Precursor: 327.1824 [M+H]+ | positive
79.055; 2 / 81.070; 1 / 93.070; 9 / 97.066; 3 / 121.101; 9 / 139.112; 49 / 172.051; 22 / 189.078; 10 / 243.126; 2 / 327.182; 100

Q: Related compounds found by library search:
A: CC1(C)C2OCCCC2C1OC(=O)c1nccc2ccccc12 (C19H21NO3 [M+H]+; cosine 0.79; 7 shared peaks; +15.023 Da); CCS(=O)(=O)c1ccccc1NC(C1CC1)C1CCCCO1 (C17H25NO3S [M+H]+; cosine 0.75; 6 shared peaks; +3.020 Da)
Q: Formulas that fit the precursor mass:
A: C12H28Cl2N6 (-0.4 ppm), C18H22N4O2 (+2.6 ppm), C13H23ClN8 (+5.2 ppm), C16H32Cl2O2 (-8.6 ppm); 33 CHNOPSFCl formulas within 10 ppm
Q: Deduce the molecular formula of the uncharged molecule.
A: C18H22N4O2
Q: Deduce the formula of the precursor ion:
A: C18H23N4O2+
Q: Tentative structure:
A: CC1(C)C(NC(=O)c2cccc(-n3cncn3)c2)C2CCCOC21
Q: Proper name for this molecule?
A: N-{8,8-dimethyl-2-oxabicyclo[4.2.0]octan-7-yl}-3-(1H-1,2,4-triazol-1-yl)benzamide
Q: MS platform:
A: Bruker timsTOF Pro 2
Q: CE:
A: 20 eV
